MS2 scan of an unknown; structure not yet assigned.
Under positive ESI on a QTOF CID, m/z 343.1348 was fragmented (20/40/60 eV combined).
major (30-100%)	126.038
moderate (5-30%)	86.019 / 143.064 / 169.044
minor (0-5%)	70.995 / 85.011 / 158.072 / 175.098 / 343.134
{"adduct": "[M+H]+", "formula": "C16H18N6OS", "groups": "urea, benzene ring, thiazole", "smiles": "Cc1nc(CNC(=O)NCc2cccc(-n3cncn3)c2)sc1C"}
